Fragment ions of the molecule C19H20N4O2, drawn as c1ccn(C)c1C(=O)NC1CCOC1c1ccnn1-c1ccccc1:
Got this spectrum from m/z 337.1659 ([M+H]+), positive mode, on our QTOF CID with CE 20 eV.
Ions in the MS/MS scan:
108.045 100 C6H6NO+
337.167 53 C19H21N4O2+
212.119 29 C13H14N3+
213.103 24 C13H13N2O+
193.098 16 C10H13N2O2+
264.114 8
238.099 7 C14H12N3O+
195.093 6 C13H11N2+
256.109 5 C14H14N3O2+
319.156 3 C19H19N4O+
CCS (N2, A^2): 177.4
